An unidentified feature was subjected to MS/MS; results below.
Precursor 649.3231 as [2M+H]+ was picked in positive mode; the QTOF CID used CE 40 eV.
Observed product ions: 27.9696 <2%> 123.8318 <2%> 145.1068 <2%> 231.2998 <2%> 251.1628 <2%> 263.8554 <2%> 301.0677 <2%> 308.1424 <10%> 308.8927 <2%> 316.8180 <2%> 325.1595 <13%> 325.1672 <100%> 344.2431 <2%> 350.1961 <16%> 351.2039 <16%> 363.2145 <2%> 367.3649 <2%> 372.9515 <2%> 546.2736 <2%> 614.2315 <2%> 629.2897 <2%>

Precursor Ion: C36H41N8O4+
Formula: C18H20N4O2
Smiles: CNC(=O)c1ccc(C(=O)NCC2NCCc3ccccc32)cn1
